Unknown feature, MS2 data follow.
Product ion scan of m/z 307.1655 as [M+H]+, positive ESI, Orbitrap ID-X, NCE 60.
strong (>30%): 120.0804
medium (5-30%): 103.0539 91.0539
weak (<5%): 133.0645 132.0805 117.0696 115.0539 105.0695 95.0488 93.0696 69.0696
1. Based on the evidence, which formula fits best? C16H22N2O4
2. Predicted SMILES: NC(=O)C(O)C(Cc1ccccc1)NC(=O)OC1CCCC1
